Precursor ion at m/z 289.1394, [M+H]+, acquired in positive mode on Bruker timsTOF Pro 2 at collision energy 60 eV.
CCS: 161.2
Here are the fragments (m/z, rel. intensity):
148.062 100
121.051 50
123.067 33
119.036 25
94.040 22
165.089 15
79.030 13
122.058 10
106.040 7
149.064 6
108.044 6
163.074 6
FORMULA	C11H15F3N6
GROUPS	aniline nitrogen; pyrazole; pyrimidine; trifluoromethyl
SMILES	CCC(CC(F)(F)F)Nc1nc(N)c2cnn(C)c2n1
NAME	1-methyl-N6-(1,1,1-trifluoropentan-3-yl)-1H-pyrazolo[3,4-d]pyrimidine-4,6-diamine
